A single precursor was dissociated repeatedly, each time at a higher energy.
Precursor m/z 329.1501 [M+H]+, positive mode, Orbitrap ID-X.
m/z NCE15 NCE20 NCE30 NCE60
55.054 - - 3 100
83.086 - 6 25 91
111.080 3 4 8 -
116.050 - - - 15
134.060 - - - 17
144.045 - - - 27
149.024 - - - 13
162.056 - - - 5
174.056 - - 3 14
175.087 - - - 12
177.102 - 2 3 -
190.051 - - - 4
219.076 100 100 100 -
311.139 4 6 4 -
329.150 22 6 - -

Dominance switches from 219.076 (C11H11N2O3+) to 55.054 (C4H7+) across the collision energy range.
- Provide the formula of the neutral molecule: C18H20N2O4
- SMILES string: O=C(CC1CCCC1)NCc1cc(-c2ccc3c(c2)OCO3)on1
